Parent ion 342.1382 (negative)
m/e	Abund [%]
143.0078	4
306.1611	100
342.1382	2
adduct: [M+Cl]-
neutral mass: 307.1685
candidate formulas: C19H21N3O (+1.1 ppm), C11H22F5N3O (+1.6 ppm), C9H19F2N9O (+2.4 ppm), C16H22FN3O2 (-2.6 ppm), C18H26ClNO (-4.9 ppm); 9 CHNOPSFCl formulas within 5 ppm
formula: C19H21N3O
neutral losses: ClH (hydrogen chloride) to 306.1611
groups: amide, benzene ring, imidazole
smiles: CC(C)C(=O)NC(Cc1ccccc1)c1nc2ccccc2[nH]1
instrument: Orbitrap ID-X
collision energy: NCE 15%
